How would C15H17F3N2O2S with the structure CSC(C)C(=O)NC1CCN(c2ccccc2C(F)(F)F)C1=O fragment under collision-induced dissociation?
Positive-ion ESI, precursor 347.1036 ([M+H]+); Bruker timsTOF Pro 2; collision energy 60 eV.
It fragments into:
# TALL (over 30%)
127.0360	154.0470
# MEDIUM (5 to 30%)
75.0267 [C3H7S+]	134.0410	150.0357	174.0534 [C8H7F3N+]	205.0782	208.0576
# SHORT (up to 5%)
130.0293 [C8H4NO+]	157.0767	172.0376 [C8H5F3N+]	185.0720
Collision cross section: 171.6
